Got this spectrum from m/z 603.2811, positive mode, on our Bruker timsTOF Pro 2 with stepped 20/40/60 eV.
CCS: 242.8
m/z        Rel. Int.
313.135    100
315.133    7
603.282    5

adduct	[2M+Na]+
formula	C16H22N2OS
